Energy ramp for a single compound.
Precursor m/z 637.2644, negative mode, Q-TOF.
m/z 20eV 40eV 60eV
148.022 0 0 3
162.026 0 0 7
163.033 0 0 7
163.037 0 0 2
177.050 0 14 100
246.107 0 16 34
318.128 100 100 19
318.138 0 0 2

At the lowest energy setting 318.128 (C16H20N3O2S-) is the base peak; at the highest, 177.050 (C9H9N2S-) is.
What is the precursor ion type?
[2M-H]-
Formula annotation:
C16H21N3O2S
Molecular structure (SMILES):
N1(c2nc3cccc(C)c3s2)CCN(CCC(=O)O)CC1C
